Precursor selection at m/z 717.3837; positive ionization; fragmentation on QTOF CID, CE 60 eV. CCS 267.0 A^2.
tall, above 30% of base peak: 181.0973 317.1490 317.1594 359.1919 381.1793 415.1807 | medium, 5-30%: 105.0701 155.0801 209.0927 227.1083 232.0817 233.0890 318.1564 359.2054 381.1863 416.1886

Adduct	[2M+H]+
Formula	C20H26N2O4
Fragments	317.1490 C17H21N2O4+; 181.0973 C9H13N2O2+; 155.0801 C7H11N2O2+
Rdbe	9
Smiles	Cc1ccc(C(C)C)c(OC(C)C(=O)N2CC(c3cc(CO)on3)C2)c1
